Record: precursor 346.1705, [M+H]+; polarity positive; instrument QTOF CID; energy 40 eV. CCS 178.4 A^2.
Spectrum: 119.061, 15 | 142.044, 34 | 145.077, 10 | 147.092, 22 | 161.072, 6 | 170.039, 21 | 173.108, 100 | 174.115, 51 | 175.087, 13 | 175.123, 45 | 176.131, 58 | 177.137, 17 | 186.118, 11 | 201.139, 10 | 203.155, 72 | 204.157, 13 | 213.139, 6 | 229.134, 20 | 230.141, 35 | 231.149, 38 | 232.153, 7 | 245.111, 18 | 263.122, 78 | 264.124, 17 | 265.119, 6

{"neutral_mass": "345.1623", "precursor_ion": "C17H24N5OS+", "fragments": "263.122 C14H19N2OS+; 203.155 C13H19N2+; 173.108 C11H13N2+", "formula": "C17H23N5OS", "rdbe": "9", "groups": "amide, aniline nitrogen, thioether, benzene ring, piperidine", "smiles": "CC(Sc1nncn1C)C(=O)Nc1ccccc1N1CCCCC1", "name": "2-[(4-methyl-4H-1,2,4-triazol-3-yl)sulfanyl]-N-[2-(piperidin-1-yl)phenyl]propanamide"}
